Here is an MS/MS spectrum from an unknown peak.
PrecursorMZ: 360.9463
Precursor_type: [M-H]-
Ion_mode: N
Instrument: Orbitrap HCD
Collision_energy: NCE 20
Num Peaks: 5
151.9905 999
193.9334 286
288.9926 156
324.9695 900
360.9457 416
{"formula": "C14H10Cl4N2O", "smiles": "CC(=NNc1c(Cl)cc(Cl)cc1Cl)c1cc(Cl)ccc1O", "name": "Mitochondrial Fusion Promoter M1"}
